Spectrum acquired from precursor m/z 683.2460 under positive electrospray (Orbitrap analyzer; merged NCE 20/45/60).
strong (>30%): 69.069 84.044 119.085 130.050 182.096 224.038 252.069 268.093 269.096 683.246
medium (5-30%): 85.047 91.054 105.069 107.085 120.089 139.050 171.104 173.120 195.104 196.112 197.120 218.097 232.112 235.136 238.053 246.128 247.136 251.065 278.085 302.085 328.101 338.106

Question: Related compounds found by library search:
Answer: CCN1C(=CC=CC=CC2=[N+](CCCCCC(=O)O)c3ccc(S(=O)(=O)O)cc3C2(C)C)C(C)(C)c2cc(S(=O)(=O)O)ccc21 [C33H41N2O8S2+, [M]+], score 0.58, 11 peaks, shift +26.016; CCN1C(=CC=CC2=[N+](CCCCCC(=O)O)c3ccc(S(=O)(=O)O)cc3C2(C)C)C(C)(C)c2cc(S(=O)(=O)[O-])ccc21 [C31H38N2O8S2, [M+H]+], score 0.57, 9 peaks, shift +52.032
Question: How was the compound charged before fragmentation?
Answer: [M+H]+
Question: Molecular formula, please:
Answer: C35H42N2O8S2
Question: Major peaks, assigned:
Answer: 252.069 C12H14NO3S+; 224.038 C10H10NO3S+; 182.096 C13H12N+; 119.085 C9H11+; 69.069 C5H9+
Question: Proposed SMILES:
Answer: CCN1C(=CC=CC=CC=CC2=[N+](CCCCCC(=O)O)c3ccc(S(=O)(=O)O)cc3C2(C)C)C(C)(C)c2cc(S(=O)(=O)[O-])ccc21
